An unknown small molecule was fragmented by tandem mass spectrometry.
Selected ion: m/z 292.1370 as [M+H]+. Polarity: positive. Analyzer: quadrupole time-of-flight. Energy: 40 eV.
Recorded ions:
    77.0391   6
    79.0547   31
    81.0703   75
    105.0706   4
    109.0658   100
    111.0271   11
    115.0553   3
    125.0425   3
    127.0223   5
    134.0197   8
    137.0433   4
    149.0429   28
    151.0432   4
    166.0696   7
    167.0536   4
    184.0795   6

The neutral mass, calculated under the [M+H]+ assumption, is 292.1370 - 1.0073 = 291.1297 Da.
A 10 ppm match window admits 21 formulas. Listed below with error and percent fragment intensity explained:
C16H21NO2S +1.5 ppm, 99%
C13H22FNO3S -2.5 ppm, 87%
C9H18FN7OS +6.8 ppm, 98%
Record: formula C16H21NO2S; mass accuracy +1.5 ppm; RDBE 7; chosen by fragment support.
Going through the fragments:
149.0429 C9H9S+, loss of C7H13NO2
111.0271 C6H7S+, loss of C10H15NO2
109.0658 C7H9O+, loss of C9H13NOS
81.0703 C6H9+, loss of C10H13NO2S
79.0547 C6H7+, loss of C10H15NO2S
Cleavage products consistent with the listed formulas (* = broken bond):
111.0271 *CCc1sccc1*
109.0658 *C(=O)C1C2CCCC21
81.0703 *C1C2CCCC12
79.0547 *C1C2CCCC12
Final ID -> CC1(CNC(=O)C2C3CCCC32)OCCc2sccc21 | C16H21NO2S
